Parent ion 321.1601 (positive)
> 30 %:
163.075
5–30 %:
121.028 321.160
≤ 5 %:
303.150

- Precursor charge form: [M+H]+
- Molecular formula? C20H20N2O2
- State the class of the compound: Organoheterocyclic compounds / Quinolines and derivatives
- Structure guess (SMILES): Cc1ccc2cccc(NC(=O)c3ccc(OC(C)C)cc3)c2n1
- MS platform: Orbitrap ID-X
- Which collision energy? 20% (normalized)
